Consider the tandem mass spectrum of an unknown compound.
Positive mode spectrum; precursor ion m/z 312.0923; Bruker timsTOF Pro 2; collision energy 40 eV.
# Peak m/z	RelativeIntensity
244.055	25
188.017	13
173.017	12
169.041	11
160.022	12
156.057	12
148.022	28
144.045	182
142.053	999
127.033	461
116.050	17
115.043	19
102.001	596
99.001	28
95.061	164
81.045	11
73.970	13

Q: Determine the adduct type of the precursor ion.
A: [M+H]+
Q: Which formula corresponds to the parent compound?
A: C15H13N5OS
Q: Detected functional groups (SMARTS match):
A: thioether; benzene ring; indole; pyrazole
Q: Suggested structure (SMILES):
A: c1ccc2c(-c3nnc(SCCn4cccn4)o3)c[nH]c2c1
